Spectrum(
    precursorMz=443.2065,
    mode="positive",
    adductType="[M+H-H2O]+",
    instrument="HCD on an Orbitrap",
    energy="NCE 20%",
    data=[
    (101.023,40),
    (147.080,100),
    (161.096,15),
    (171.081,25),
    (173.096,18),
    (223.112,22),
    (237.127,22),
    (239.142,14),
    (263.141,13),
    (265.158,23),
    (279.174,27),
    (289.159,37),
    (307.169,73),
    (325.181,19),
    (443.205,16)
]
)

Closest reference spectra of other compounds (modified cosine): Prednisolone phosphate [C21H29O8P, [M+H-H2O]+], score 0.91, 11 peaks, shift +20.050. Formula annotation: C25H32O8. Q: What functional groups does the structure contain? carboxylic acid; ester; ketone; alcohol; steroid-type tetracycle. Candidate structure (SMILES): CC12C=CC(=O)C=C1CCC1C2C(O)CC2(C)C1CCC2(O)C(=O)COC(=O)CCC(=O)O. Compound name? Prednisolone hemisuccinate.
